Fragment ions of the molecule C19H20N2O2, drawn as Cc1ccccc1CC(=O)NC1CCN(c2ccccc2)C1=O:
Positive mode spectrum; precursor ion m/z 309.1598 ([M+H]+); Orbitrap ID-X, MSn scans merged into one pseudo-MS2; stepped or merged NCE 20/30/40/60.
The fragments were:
**>30%** 105.0696; 106.0650; 177.1021
**5-30%** 51.0229; 77.0385; 95.0491; 160.0755; 309.1600
